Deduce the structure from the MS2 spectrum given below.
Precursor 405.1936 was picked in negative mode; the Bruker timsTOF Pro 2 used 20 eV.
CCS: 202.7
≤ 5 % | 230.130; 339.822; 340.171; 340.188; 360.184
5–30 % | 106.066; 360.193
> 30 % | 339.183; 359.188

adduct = [M+HCOO]-
neutral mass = 360.1962
neutral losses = CH2O2 (formic acid from the adduct) to 359.188
formula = C19H25FN4O2
groups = amide, tertiary amine, pyridine, pyrrolidine
smiles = Cc1ccc(CC(=O)NCC2CC(F)CN2Cc2c(C)noc2C)cn1
